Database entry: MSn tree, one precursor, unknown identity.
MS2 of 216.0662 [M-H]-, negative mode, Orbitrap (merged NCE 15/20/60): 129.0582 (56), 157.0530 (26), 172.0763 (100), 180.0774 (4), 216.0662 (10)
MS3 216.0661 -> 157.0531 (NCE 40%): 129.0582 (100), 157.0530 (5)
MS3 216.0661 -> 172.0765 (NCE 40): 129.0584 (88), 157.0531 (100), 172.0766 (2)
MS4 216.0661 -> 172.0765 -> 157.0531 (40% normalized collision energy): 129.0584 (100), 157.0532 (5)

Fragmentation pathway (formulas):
C12H10NO3- -(C2H3O2)-> C10H7NO-
C12H10NO3- -(CO2)-> C11H10NO- -(CH3)-> C10H7NO-
Suggest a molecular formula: C12H11NO3. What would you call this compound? 4-(3-methoxyphenyl)-1H-pyrrole-3-carboxylic acid. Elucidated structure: c1(C(=O)O)c[nH]cc1-c1cccc(OC)c1.
